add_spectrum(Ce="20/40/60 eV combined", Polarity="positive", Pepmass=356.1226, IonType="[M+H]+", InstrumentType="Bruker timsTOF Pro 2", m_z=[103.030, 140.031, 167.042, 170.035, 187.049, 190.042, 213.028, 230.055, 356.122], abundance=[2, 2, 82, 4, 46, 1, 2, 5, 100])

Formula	C16H16F3N3O3
Smiles	O=C(NC1CCC(C(=O)O)CC1)c1c(C(F)(F)F)nc2ccccn12
